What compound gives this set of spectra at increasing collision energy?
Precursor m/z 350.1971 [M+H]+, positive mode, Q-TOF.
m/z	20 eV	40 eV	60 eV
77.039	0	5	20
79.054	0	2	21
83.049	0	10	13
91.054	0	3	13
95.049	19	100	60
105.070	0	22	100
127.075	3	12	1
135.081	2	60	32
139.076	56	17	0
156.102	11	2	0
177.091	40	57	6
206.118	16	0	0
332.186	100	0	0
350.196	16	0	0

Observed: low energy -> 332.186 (C19H26NO4+) base peak; high energy -> 105.070 (C8H9+) base peak.
Fragments	332.186 C19H26NO4+; 206.118 C12H16NO2+; 177.091 C11H13O2+; 156.102 C8H14NO2+; 139.076 C8H11O2+; 135.081 C9H11O+; 127.075 C7H11O2+; 105.070 C8H9+
Formula	C19H27NO5
Smiles	Cc1cccc(OCCC(=O)NCC(C(=O)O)C2CCOCC2)c1C
